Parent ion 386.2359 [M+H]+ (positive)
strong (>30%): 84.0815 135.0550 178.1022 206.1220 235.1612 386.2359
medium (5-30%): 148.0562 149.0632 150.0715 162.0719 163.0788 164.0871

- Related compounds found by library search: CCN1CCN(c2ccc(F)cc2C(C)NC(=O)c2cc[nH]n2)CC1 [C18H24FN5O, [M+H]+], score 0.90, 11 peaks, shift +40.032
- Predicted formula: C21H28FN5O
- Fragment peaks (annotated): 235.1612 C14H20FN2+, 178.1022 C11H13FN+, 84.0815 C5H10N+
- Proposed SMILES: CCN1CCN(c2ccc(F)cc2C(C)NC(=O)c2n[nH]c3c2CCC3)CC1
- Instrument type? Bruker timsTOF Pro 2
- Energy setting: 20/40/60 eV combined
- CCS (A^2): 194.5
